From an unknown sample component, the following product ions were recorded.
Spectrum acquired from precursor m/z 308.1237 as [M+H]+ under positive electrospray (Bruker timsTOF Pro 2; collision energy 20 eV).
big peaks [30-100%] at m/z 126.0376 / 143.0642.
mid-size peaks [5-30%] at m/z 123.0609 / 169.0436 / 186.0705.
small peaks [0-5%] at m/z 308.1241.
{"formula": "C15H18FN3OS", "smiles": "Cc1csc(C(C)NC(=O)NC(C)c2ccc(F)cc2)n1", "name": "1-[1-(4-fluorophenyl)ethyl]-3-[1-(4-methyl-1,3-thiazol-2-yl)ethyl]urea"}
